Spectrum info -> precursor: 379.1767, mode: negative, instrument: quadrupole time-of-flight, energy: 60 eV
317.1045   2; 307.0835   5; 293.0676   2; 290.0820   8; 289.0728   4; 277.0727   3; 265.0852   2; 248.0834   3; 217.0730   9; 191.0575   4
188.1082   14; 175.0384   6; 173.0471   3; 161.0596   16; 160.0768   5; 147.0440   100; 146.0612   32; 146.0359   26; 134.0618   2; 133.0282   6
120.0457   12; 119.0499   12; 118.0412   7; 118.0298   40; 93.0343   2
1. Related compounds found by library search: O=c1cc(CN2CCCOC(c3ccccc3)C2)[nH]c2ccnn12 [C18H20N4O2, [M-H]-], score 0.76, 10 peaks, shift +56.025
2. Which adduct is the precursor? [M-H]-
3. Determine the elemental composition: C21H24N4O3
4. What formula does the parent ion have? C21H23N4O3-
5. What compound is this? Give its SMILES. COc1ccc(C2CCCCCN2C(=O)c2cnc3c(cnn3C)c2O)cc1
